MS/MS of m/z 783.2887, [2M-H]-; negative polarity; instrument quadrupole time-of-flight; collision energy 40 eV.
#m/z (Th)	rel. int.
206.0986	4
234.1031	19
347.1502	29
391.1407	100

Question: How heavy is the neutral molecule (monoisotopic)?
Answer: 392.1485
Question: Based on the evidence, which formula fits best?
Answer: C21H20N4O4
Question: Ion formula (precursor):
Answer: C42H39N8O8-
Question: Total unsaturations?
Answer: 14
Question: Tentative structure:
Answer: Cc1c(C(=O)N2CCOCC2C(=O)O)nnn1-c1ccc(-c2ccccc2)cc1
